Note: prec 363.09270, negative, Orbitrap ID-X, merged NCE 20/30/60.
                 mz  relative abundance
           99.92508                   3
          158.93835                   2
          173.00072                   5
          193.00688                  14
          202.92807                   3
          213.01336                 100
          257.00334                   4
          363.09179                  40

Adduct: [M-H]-
Formula: C16H14F6N2O
Fragments: 213.01336 C8H3F6-; 193.00688 C8H2F5-; 173.00072 C8HF4-
Smiles: O=C(NCCCn1cccc1)c1cc(C(F)(F)F)cc(C(F)(F)F)c1
